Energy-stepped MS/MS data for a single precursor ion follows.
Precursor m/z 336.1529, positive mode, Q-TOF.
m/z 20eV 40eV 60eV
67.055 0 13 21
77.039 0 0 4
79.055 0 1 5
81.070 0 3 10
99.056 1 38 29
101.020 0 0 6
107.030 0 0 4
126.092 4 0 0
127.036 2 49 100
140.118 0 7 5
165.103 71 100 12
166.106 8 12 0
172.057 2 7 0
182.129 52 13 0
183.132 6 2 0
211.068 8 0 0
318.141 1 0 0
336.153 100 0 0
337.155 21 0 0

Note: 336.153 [C17H20F2N3O2+] is the top peak at low CE, replaced by 127.036 [C7H5F2+] once the energy is high.
Q: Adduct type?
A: [M+H]+
Q: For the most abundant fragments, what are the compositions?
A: 182.129 C9H16N3O+, 165.103 C9H13N2O+, 127.036 C7H5F2+, 99.056 C4H7N2O+, 81.070 C6H9+, 67.055 C5H7+
Q: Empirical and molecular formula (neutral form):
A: C17H19F2N3O2
Q: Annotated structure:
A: c1ccc(F)c(CC(=O)NC2CCC(Cc3nnc(C)o3)C2)c1F
Q: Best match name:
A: 2-(2,6-difluorophenyl)-N-[(1S,3R)-3-[(5-methyl-1,3,4-oxadiazol-2-yl)methyl]cyclopentyl]acetamide
